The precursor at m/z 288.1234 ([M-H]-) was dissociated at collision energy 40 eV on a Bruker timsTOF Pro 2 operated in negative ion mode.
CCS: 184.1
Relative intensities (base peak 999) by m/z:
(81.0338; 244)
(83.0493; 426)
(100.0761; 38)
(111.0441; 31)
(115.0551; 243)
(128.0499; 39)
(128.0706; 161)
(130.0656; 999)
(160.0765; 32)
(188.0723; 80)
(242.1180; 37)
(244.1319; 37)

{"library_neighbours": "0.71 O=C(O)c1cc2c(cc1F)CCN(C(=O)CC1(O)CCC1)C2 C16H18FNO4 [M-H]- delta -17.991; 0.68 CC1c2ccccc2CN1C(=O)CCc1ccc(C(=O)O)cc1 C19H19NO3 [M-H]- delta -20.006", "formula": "C16H19NO4", "precursor_ion": "C16H18NO4-", "fragments": "188.0723 C11H10NO2-, 130.0656 C9H8N-, 128.0706 C6H10NO2-, 128.0499 C9H6N-, 115.0551 C9H7-, 100.0761 C5H10NO-, 83.0493 C5H7O-, 81.0338 C5H5O-", "groups": "carboxylic acid, amide, benzene ring", "smiles": "O=C(NC1(C(=O)O)CCc2ccccc21)C1CCCCO1"}
